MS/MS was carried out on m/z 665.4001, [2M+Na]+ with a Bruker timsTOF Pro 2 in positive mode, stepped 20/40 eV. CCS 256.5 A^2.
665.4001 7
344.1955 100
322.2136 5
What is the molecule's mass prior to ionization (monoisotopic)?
321.2052
Candidate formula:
C17H27N3O3
Sum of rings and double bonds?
6
